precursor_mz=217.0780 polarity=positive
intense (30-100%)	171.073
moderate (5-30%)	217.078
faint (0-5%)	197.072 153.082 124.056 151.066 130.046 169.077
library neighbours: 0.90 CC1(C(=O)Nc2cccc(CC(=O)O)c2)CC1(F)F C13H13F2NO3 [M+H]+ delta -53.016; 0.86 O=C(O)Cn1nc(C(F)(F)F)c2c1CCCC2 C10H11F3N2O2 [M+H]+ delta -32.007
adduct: [M+H]+
candidate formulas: C14H13Cl (+0.7 ppm), C9H10F2N2O2 (-1.4 ppm), C4H11ClF2N6 (+2.5 ppm), C10H14FO2P (-3.8 ppm), C11H14ClFO (-4.6 ppm); 6 CHNOPSFCl formulas within 5 ppm
formula: C9H10F2N2O2
groups: carboxylic acid, pyrazole
smiles: C1CCc2c1c(C(F)F)nn2CC(=O)O
instrument: Orbitrap ID-X
collision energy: NCE 30
